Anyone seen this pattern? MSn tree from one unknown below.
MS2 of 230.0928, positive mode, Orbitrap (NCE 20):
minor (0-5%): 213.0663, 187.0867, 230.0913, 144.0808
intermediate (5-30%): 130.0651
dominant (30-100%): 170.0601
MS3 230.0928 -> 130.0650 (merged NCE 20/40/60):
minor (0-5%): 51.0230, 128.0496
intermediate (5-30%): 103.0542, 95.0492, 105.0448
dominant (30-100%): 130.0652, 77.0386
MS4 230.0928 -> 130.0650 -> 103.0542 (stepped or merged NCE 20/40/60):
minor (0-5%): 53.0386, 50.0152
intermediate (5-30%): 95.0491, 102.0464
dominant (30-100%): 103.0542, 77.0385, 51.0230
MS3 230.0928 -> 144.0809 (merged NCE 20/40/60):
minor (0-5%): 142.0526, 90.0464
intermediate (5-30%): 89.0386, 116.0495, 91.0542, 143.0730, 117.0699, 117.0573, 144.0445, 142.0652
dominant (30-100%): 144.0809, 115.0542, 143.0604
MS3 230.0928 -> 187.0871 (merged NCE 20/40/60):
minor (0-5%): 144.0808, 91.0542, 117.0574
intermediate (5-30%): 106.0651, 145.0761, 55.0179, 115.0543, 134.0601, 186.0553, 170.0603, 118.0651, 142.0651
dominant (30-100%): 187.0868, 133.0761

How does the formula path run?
C12H12N3O2+ -(C3H4N2O2)-> C9H8N+ -(CHN)-> C8H7+
C12H12N3O2+ -(C2H2N2O2)-> C10H10N+
C12H12N3O2+ -(CHNO)-> C11H11N2O+
- Ion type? [M+H]+
- Suggest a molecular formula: C12H11N3O2
- Which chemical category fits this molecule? Organoheterocyclic compounds > Indoles and derivatives > Indoles
- Assigned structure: NC1=NC(=O)C(Cc2c[nH]c3ccccc23)O1
- Substance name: (5R)-2-imino-5-(1H-indol-3-ylmethyl)-5H-1,3-oxazol-4-ol
